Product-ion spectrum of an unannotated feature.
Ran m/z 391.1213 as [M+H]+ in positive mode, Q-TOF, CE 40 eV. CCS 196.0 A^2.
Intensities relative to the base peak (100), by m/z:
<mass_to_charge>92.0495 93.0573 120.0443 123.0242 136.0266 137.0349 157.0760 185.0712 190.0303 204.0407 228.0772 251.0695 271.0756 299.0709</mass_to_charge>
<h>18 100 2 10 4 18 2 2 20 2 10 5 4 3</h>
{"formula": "C21H15FN4O3", "smiles": "O=C(Nc1ncccc1OCc1ccncc1)c1cc(-c2ccccc2F)on1", "name": "5-(2-fluorophenyl)-N-{3-[(pyridin-4-yl)methoxy]pyridin-2-yl}-1,2-oxazole-3-carboxamide"}
